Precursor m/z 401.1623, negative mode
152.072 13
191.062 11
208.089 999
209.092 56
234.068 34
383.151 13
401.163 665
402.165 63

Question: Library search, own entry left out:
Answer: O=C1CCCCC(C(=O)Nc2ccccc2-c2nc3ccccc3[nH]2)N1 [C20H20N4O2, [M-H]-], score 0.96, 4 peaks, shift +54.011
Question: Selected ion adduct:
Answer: [M-H]-
Question: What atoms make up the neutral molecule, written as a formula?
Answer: C23H22N4O3
Question: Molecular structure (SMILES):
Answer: O=C(CN1C(=O)C2CCCCC2C1=O)Nc1ccccc1-c1nc2ccccc2[nH]1
Question: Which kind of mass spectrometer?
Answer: Bruker timsTOF Pro 2
Question: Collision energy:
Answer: 20/40/60 eV combined
Question: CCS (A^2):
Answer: 194.1
